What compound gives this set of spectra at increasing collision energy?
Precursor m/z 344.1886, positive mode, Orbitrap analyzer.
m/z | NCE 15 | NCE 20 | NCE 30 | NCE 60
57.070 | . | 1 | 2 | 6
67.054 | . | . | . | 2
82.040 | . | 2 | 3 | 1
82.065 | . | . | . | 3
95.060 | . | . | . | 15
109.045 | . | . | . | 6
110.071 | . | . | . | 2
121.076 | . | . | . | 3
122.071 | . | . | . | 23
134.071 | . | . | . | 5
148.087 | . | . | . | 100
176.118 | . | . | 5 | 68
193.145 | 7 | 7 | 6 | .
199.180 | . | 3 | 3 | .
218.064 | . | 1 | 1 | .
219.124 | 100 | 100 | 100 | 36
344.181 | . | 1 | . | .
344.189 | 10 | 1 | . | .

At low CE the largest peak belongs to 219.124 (C11H15N4O+); by high CE, 148.087 (C8H10N3+) is largest.
adduct	[M+H]+
fragments	219.124 C11H15N4O+, 176.118 C10H14N3+, 148.087 C8H10N3+, 122.071 C6H8N3+, 95.060 C5H7N2+
formula	C18H22FN5O
smiles	Cc1ccc(N2CCCC(NC(=O)NCc3cccc(F)c3)C2)nn1
name	1-[(3-fluorophenyl)methyl]-3-[1-(6-methylpyridazin-3-yl)piperidin-3-yl]urea
